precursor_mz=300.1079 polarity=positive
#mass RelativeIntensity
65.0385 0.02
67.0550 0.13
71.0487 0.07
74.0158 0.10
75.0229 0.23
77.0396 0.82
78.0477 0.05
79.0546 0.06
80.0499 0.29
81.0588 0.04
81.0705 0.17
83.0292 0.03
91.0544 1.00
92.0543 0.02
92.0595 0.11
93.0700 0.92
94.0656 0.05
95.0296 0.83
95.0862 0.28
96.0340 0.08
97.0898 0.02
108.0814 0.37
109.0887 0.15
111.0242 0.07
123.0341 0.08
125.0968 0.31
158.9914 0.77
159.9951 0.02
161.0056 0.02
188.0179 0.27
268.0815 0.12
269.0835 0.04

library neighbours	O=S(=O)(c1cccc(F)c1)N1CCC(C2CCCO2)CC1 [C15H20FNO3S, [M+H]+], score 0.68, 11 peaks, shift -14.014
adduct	[M+H]+
formula	C14H18FNO3S
rdbe	6
name	2-fluoro-N-{3-methoxyspiro[3.3]heptan-1-yl}benzene-1-sulfonamide
smiles	COC1CC(NS(=O)(=O)c2ccccc2F)C12CCC2
instrument	Bruker timsTOF Pro 2
collision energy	stepped 20/40/60 eV
ccs	160.7
